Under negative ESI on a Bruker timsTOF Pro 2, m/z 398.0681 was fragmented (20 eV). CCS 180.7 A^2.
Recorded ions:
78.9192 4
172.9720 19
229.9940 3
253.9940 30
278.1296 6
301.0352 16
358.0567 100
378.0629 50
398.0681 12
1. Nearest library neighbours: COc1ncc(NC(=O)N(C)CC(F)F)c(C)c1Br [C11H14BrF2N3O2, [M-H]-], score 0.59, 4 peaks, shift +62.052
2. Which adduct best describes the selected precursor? [M-H]-
3. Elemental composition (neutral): C17H20BrF2N3O
4. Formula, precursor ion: C17H19BrF2N3O-
5. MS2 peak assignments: 378.0629 C17H18BrFN3O-, 358.0567 C17H17BrN3O-, 278.1296 C17H16N3O-, 253.9940 C9H9BrN3O-, 172.9720 C5H6BrN2-, 78.9192 Br-
6. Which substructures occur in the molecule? amide; benzene ring; pyrazole; aryl bromide
7. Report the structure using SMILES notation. CCc1n[nH]c(C(=O)N(C)C(CCc2ccccc2)C(F)F)c1Br
